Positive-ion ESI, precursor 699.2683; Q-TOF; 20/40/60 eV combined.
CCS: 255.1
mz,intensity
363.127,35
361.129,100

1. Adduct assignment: [2M+Na]+
2. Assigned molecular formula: C17H23ClN2O3
